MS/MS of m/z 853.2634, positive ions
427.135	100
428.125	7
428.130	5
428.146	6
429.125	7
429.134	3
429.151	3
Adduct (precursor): [2M+H]+
Provide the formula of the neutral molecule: C20H19FN6O2S
Ring/double-bond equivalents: 14
Which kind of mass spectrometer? Bruker timsTOF Pro 2
Energy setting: 40 eV
CCS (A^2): 270.3
